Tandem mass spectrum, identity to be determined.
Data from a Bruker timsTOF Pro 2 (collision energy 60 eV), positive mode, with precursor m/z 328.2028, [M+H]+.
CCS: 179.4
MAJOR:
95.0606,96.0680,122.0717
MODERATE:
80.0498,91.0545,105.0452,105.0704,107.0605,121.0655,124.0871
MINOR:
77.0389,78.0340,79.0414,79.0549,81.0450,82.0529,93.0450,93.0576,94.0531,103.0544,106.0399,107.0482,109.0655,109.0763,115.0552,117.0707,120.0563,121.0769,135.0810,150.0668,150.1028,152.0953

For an [M+H]+ ion, the uncharged species has mass 328.2028 - 1.0073 = 327.1955 Da.
Of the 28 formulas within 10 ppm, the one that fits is C19H25N3O2 (+2.6 ppm, RDBE 9).
Proposed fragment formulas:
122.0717 C6H8N3+, loss of C13H18O2
105.0704 C8H9+, loss of C11H17N3O2
105.0452 C6H5N2+, loss of C13H21NO2
96.0680 C5H8N2+, loss of C14H18NO2
95.0606 C5H7N2+, loss of C14H19NO2
Structural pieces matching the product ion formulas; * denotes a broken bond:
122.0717 *N1CCc2[nH]ncc2C1
105.0452 *CCc1[nH]ncc1C*
The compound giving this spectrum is 2-[5-methyl-2-(propan-2-yl)phenoxy]-1-{1H,4H,5H,6H,7H-pyrazolo[4,3-c]pyridin-5-yl}propan-1-one, C19H25N3O2, SMILES c12[nH]ncc1CN(C(=O)C(C)Oc1cc(C)ccc1C(C)C)CC2.
